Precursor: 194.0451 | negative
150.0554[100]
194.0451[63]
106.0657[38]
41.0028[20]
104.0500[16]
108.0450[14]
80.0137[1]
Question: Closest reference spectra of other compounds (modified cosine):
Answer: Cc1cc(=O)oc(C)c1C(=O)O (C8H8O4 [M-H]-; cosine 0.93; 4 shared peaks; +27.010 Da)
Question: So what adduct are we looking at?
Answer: [M-H]-
Question: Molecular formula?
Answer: C9H9NO4
Question: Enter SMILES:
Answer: O=C(O)c1c(O)cc(=O)n2c1CCC2
Question: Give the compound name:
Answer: 7-hydroxy-5-oxo-1,2,3,5-tetrahydroindolizine-8-carboxylic acid
Question: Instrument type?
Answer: Orbitrap ID-X
Question: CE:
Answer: NCE 20/30/60 merged
